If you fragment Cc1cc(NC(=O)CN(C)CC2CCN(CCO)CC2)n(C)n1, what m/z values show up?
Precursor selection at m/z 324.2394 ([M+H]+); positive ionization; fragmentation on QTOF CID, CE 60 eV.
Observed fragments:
mz,intensity,formula
82.066,5,C5H8N+
88.076,4,C4H10NO+
94.066,3,C6H8N+
96.081,3,C6H10N+
98.097,22,C6H12N+
124.113,3,C8H14N+
140.108,13,C8H14NO+
142.123,100,C8H16NO+
CCS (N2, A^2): 177.8
